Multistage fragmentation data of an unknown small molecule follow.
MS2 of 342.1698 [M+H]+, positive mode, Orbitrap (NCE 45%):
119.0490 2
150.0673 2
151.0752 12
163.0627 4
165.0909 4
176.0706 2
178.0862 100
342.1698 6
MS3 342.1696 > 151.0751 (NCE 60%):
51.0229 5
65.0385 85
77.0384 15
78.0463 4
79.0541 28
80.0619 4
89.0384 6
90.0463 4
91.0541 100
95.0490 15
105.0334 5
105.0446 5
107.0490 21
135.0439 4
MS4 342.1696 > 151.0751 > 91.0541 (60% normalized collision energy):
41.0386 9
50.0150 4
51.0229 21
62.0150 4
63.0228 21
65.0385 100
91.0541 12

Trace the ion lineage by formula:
C20H24NO4+ -(C11H13NO2)-> C9H11O2+ -(C2H4O2)-> C7H7+
Formula	C20H23NO4
Name	(+)-Corypalmine
Smiles	COc1cc2c(cc1O)CCN1Cc3c(ccc(OC)c3OC)CC21
